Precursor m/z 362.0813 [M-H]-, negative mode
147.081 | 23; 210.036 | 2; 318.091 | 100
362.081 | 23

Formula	C16H17N3O5S
Fragments	318.091 C15H16N3O3S-; 147.081 C10H11O-
Smiles	CC1(C)Cc2cc(S(=O)(=O)NCc3ncc(C(=O)O)cn3)ccc2O1
Instrument	Bruker timsTOF Pro 2
Collision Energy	20 eV
Ccs	187.4
